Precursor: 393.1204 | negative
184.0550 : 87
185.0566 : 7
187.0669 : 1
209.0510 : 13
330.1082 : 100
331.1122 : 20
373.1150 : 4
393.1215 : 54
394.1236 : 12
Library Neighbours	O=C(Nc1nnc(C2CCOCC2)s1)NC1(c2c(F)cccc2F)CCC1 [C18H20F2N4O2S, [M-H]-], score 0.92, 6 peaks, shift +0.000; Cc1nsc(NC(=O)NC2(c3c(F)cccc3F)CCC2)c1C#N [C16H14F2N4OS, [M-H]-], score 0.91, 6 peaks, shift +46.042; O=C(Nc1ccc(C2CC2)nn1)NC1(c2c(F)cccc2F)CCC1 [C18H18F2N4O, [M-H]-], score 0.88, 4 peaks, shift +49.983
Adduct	[M-H]-
Formula	C18H20F2N4O2S
Fragments	373.1150 C18H18FN4O2S-; 330.1082 C17H17FN3OS-; 184.0550 C7H10N3OS-
Smiles	O=C(Nc1nnc(C2CCOCC2)s1)NC1(c2ccc(F)cc2F)CCC1
Instrument	Bruker timsTOF Pro 2
Collision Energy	20 eV
Ccs	197.3
